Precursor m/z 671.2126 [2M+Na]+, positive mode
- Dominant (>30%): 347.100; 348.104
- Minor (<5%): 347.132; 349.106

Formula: C18H16N2O4
Precursor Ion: C36H32N4NaO8+
Instrument: Bruker timsTOF Pro 2
Collision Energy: 60 eV
Ccs: 247.0
